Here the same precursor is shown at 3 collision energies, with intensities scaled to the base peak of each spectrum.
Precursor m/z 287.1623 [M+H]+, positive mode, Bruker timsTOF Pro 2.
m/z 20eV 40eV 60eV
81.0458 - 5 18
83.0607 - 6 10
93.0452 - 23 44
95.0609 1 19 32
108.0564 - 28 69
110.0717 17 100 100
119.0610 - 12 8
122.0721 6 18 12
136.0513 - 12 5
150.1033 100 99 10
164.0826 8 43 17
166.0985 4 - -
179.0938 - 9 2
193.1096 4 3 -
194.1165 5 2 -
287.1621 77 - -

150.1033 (C8H12N3+) rules the low-energy spectrum, and 110.0717 (C5H8N3+) rules the high-energy one.
{"fragments": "164.0826 C8H10N3O+, 150.1033 C8H12N3+, 136.0513 C6H6N3O+, 122.0721 C6H8N3+, 119.0610 C7H7N2+, 110.0717 C5H8N3+, 108.0564 C5H6N3+, 95.0609 C5H7N2+", "formula": "C14H18N6O", "smiles": "CN(Cc1cnccn1)C1CCN(c2cnn(C)c2)C1=O"}
